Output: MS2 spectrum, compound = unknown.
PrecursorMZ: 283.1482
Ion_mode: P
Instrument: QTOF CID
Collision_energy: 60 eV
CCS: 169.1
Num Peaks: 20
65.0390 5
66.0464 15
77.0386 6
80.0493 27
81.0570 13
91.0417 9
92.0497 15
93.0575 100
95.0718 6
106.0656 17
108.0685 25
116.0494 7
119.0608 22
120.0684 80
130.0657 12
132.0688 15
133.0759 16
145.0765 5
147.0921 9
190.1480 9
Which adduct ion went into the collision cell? [M+H]+. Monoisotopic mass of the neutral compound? 282.1402. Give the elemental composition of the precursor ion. C14H23N2O2S+. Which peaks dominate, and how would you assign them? 120.0684 C7H8N2+, 119.0608 C7H7N2+, 108.0685 C6H8N2+, 106.0656 C7H8N+, 93.0575 C6H7N+. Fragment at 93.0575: C6H7N+. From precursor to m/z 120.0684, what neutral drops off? C7H15O2S. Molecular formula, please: C14H22N2O2S. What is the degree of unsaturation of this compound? 5. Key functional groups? aniline nitrogen; sulfonamide; benzene ring. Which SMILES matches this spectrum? CCS(=O)(=O)Nc1cccc(N2CCCCCC2)c1.
